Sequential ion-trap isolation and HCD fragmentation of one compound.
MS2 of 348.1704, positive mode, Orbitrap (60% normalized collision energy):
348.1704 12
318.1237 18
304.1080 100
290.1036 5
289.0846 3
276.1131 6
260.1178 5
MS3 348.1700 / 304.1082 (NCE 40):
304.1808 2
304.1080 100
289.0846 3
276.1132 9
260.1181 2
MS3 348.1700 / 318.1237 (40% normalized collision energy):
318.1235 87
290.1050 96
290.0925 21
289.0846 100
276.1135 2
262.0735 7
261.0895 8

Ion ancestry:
C21H22N3O2+, minus C3H8 gives C18H14N3O2+
C21H22N3O2+, minus C2H6 gives C19H16N3O2+
Adduct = [M+H]+
Formula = C21H21N3O2
Name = Coumarin 30
Smiles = CCN(CC)c1ccc2cc(-c3nc4ccccc4n3C)c(=O)oc2c1
